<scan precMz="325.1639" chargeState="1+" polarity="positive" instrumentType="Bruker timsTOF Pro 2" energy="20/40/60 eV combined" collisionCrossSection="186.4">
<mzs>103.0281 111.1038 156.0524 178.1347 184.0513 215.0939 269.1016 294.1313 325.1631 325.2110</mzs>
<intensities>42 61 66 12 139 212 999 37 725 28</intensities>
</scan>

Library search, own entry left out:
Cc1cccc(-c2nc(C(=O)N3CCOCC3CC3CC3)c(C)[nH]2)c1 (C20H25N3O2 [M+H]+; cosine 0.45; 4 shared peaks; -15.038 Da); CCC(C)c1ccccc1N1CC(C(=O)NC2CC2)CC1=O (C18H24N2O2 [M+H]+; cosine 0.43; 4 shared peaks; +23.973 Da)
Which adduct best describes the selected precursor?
[M+Na]+
What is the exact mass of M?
302.1743
Possible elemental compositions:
C9H22N10S (-0.9 ppm), C16H22N4O2 (+1.3 ppm), C13H26ClF3N2 (+3.4 ppm), C14H21F3N4 (+9.4 ppm); 16 CHNOPSFCl formulas within 10 ppm
Based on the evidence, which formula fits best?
C16H22N4O2
Can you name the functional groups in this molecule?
amide, benzene ring
Putative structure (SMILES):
Cc1ccc(NC(=O)Cn2cnn(C(C)(C)C)c2=O)c(C)c1
